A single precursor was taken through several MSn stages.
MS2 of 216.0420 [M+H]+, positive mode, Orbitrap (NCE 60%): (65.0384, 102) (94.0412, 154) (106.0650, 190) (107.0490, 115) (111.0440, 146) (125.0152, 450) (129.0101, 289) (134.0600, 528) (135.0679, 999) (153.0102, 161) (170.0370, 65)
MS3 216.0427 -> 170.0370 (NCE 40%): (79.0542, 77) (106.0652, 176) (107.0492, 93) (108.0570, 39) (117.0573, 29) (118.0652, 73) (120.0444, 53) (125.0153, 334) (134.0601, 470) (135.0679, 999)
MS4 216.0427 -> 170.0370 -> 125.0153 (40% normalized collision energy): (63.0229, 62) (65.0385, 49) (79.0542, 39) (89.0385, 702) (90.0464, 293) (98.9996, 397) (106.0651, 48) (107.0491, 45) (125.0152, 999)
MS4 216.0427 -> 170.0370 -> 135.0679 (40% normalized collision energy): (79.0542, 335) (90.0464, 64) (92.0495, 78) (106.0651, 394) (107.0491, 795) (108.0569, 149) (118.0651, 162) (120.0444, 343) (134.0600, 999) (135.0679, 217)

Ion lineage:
C9H11ClNO3+ -(CH2O2)-> C8H9ClNO+ -(CH3NO)-> C7H6Cl+
C9H11ClNO3+ -(CH2O2)-> C8H9ClNO+ -(Cl)-> C8H9NO+
1. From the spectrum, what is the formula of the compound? C9H10ClNO3
2. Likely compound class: Organic acids and derivatives > Carboxylic acids and derivatives > Amino acids, peptides, and analogues
3. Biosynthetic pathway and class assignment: Amino acids and Peptides > Small peptides
4. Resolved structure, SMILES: NC(Cc1ccc(O)c(Cl)c1)C(=O)O
5. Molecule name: 3-Chloro-L-tyrosine
